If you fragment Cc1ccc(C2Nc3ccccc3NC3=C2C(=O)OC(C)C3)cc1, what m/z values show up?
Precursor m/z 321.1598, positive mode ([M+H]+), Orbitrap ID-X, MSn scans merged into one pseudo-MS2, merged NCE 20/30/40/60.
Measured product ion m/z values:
{130.0650:28  157.0759:39  159.0916:35  185.0709:39  211.0866:37  229.0972:100  303.1493:31  321.1597:23}
